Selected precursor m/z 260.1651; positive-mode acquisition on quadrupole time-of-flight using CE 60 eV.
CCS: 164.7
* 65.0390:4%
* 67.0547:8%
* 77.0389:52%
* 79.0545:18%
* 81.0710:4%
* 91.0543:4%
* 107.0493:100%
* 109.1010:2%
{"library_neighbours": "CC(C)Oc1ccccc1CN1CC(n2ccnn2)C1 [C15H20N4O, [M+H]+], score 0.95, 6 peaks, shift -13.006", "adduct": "[M+H-H2O]+", "candidate_formulas": "C9H23N7OS (-0.3 ppm), C16H23NO3 (+2.1 ppm), C9H20FN7O2 (+7.7 ppm); 8 CHNOPSFCl formulas within 10 ppm", "formula": "C16H23NO3", "diagnostic_ions": "91.0543 = benzyl/tropylium, 77.0389 = phenyl", "smiles": "CC(O)(CNC(=O)Cc1cccc(O)c1)C1CCCC1"}
